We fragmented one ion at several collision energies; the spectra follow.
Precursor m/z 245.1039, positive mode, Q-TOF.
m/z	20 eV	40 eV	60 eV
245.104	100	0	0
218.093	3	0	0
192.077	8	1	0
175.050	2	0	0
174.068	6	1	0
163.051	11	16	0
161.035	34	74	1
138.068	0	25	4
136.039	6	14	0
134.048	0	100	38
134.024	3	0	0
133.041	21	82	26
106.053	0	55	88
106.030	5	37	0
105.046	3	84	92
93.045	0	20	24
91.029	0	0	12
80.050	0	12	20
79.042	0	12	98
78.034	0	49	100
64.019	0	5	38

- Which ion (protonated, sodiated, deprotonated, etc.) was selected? [M+H]+
- Main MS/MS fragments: 163.051 C8H7N2O2+; 161.035 C8H5N2O2+; 134.048 C7H6N2O+; 133.041 C7H5N2O+; 106.053 C6H6N2+; 105.046 C6H5N2+; 93.045 C5H5N2+; 91.029 C5H3N2+
- Molecular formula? C12H12N4O2
- Predicted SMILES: Cc1noc2ncc(C(=O)N(C)CCC#N)cc12
